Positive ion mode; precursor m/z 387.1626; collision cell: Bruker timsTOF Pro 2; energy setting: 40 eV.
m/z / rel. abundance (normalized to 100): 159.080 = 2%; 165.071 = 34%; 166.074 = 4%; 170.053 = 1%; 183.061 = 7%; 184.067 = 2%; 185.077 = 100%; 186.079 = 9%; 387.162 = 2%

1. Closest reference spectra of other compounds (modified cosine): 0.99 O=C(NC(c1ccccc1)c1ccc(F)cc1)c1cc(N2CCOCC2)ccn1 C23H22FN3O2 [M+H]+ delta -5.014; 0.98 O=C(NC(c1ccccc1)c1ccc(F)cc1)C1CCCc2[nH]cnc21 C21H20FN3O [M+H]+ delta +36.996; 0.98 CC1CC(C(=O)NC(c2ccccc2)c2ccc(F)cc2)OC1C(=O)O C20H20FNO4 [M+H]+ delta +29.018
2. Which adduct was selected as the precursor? [M+H]+
3. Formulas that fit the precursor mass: C23H19FN4O (+2.7 ppm), C12H27N4O8P (-3.4 ppm), C17H30ClF2O3P (-9.3 ppm); 108 CHNOPSFCl formulas within 10 ppm
4. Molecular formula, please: C23H19FN4O
5. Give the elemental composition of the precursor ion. C23H20FN4O+
6. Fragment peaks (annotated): 185.077 C13H10F+, 183.061 C13H8F+
7. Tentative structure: Cn1cnc(-c2ccc(C(=O)NC(c3ccccc3)c3ccc(F)cc3)cc2)n1
